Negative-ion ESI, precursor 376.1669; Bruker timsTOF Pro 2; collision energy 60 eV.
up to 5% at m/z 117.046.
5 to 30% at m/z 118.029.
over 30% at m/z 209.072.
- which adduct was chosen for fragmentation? [M-H]-
- What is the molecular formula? C22H23N3O3
- Which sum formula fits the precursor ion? C22H22N3O3-
- Proposed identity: N-[4-(1,3-benzoxazol-2-yl)phenyl]-1-butanoylpyrrolidine-2-carboxamide
- Structure, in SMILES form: CCCC(=O)N1CCCC1C(=O)Nc1ccc(-c2nc3ccccc3o2)cc1
